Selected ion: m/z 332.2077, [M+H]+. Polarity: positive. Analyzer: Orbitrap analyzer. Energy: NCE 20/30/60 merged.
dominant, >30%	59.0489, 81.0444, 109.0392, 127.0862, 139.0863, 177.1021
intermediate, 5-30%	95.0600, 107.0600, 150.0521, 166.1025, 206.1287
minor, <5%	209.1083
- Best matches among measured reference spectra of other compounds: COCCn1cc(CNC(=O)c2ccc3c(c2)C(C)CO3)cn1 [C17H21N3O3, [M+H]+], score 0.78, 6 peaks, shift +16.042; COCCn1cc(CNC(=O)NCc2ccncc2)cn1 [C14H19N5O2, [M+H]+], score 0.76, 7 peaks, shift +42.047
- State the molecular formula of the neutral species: C17H25N5O2
- Parent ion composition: C17H26N5O2+
- Which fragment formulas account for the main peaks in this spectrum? 206.1287 C11H16N3O+, 177.1021 C10H13N2O+, 139.0863 C7H11N2O+, 127.0862 C6H11N2O+, 109.0392 C5H5N2O+, 95.0600 C5H7N2+, 81.0444 C4H5N2+, 59.0489 C3H7O+
- Contained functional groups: amide, methoxy, pyrazole
- Molecular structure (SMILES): COCCn1cc(CNC(=O)c2cnn(C3CCCC3)c2C)cn1
